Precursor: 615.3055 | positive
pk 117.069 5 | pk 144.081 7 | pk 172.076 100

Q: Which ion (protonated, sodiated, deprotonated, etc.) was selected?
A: [2M+H]+
Q: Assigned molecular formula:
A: C16H19F2N3O
Q: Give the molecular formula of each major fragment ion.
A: 172.076 C11H10NO+; 144.081 C10H10N+
Q: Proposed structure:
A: Cc1cc(C)c2cc(C(=O)N3CCNCC3C(F)F)[nH]c2c1
Q: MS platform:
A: Bruker timsTOF Pro 2
Q: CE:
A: 60 eV
Q: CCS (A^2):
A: 246.8
